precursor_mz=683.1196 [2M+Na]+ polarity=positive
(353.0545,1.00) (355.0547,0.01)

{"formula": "C14H13F3N2O2S", "rdbe": "8", "instrument": "Bruker timsTOF Pro 2", "collision_energy": "40 eV", "ccs": "245.3"}
